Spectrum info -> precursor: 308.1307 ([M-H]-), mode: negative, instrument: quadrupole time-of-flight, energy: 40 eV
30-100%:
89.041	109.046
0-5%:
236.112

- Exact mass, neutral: 309.1376
- State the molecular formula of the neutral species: C16H20FNO4
- Determine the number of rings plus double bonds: 7
- SMILES: c1(F)ccc(C)cc1C(=O)N(CCC(=O)O)C1CCOCC1
